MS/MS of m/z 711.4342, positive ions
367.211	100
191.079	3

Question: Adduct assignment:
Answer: [2M+Na]+
Question: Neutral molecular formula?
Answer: C19H28N4O2
Question: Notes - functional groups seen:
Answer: lactam; aniline nitrogen; urea; benzene ring
Question: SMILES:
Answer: CC1CN(C)c2ccccc2CN1C(=O)NCC1CCN(C)C(=O)C1
Question: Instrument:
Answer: Bruker timsTOF Pro 2
Question: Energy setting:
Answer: 40 eV
Question: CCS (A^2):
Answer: 260.2
